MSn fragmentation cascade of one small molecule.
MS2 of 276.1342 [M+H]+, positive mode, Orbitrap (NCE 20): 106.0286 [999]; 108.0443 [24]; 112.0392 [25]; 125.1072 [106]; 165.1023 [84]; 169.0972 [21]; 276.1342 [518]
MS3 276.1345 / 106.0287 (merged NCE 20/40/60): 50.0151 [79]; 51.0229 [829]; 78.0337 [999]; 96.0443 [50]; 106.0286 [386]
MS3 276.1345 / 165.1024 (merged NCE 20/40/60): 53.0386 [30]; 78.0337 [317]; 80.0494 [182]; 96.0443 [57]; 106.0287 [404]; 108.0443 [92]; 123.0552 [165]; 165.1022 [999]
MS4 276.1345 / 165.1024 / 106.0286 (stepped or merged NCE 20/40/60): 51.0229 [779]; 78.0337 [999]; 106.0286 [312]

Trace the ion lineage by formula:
C14H18N3O3+, minus C8H14N2O2 gives C6H4NO+
C14H18N3O3+, minus C5H5NO2 gives C9H13N2O+, minus C3H9N gives C6H4NO+
Provide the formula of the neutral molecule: C14H17N3O3
Output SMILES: CCCN(C(=O)c1cccnc1)C1CC(=O)N(C)C1=O
